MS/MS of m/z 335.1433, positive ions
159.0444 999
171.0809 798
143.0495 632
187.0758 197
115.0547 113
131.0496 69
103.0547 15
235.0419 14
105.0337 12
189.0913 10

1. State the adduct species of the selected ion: [M+H]+
2. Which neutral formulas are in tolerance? C13H25ClF2O5 (+0.5 ppm), C25H18O (+0.8 ppm), C17H22N2O3S (+2.7 ppm); 62 CHNOPSFCl formulas within 10 ppm
3. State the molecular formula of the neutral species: C17H22N2O3S
4. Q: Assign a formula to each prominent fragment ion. 171.0809 C12H11O+; 143.0495 C10H7O+; 115.0547 C9H7+
5. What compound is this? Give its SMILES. CCOc1ccc(S(=O)(=O)NCC(N)C2CC2)c2ccccc12
6. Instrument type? Bruker timsTOF Pro 2
7. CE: 40 eV
8. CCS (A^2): 185.8
